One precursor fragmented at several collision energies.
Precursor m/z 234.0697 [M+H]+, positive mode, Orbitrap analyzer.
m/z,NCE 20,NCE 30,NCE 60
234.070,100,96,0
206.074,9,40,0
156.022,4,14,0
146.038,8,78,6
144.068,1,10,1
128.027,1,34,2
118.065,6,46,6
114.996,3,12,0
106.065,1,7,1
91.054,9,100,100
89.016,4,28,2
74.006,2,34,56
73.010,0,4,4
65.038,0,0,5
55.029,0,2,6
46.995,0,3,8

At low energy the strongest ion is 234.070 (C11H12N3OS+), but at high energy 91.054 (C7H7+) outgrows it.
FRAGMENTS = 206.074 C10H12N3S+; 156.022 C5H6N3OS+; 128.027 C4H6N3S+; 91.054 C7H7+
FORMULA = C11H11N3OS
SMILES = c1ccc(Cc2n[nH]c(SC)nc2=O)cc1
